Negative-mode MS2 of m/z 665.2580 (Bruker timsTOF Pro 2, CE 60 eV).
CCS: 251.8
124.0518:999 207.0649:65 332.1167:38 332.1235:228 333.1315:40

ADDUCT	[2M-H]-
FORMULA	C16H19N3O5
PRECURSOR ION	C32H37N6O10-
FRAGMENTS	332.1235 C16H18N3O5-, 124.0518 C5H6N3O-
SMILES	COc1ccc(C(CC(=O)O)NC(=O)c2ccnn2C)cc1OC
